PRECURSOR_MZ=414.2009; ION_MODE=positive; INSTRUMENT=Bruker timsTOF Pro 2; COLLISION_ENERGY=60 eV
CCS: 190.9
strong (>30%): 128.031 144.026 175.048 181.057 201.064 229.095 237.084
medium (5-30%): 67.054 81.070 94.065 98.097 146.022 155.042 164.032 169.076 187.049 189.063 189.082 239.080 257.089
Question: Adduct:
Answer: [M+H]+
Question: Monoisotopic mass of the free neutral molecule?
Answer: 413.1926
Question: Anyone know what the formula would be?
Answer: C20H26F3N3O3
Question: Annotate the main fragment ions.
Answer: 229.095 C11H12F3N2+, 201.064 C9H8F3N2+, 175.048 C7H6F3N2+
Question: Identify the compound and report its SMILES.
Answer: COC(=O)C1(NC(=O)C2CCCN(c3ncccc3C(F)(F)F)C2)CCCCC1
